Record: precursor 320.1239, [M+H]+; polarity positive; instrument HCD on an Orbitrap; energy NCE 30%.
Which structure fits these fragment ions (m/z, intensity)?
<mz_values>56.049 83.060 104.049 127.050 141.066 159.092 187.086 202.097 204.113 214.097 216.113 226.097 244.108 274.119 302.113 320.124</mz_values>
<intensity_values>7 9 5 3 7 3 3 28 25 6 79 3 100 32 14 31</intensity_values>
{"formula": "C15H17N3O5", "precursor_ion": "C15H18N3O5+", "fragments": "274.119 C14H16N3O3+, 244.108 C13H14N3O2+, 216.113 C12H14N3O+", "smiles": "Cc1c(NC(=O)COCC(=O)O)c(=O)n(-c2ccccc2)n1C"}
